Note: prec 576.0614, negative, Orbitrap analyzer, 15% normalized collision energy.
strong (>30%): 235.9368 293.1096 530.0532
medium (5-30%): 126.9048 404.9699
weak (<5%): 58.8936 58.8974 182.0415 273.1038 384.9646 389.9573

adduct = [M+HCOO]-
formula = C21H21F3IN3O2
rdbe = 11
class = Benzene and substituted derivatives / Benzoic acids and derivatives
name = Cobimetinib
smiles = O=C(c1ccc(F)c(F)c1Nc1ccc(I)cc1F)N1CC(O)(C2CCCCN2)C1
